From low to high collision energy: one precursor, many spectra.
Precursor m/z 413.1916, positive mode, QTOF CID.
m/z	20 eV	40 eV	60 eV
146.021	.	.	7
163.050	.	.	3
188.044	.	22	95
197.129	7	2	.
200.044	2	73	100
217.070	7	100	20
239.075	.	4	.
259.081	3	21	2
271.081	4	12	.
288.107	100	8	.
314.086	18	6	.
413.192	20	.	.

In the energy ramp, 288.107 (C11H13F3N5O+) starts as the base peak and 200.044 (C8H5F3N3+) ends as it.
Precursor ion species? [M+H]+. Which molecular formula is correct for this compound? C18H23F3N6O2. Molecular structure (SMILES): O=C(CCNC(=O)NC1CCCCC1)NCc1nnc2ccc(C(F)(F)F)cn12. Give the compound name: 3-[(cyclohexylcarbamoyl)amino]-N-{[6-(trifluoromethyl)-[1,2,4]triazolo[4,3-a]pyridin-3-yl]methyl}propanamide.
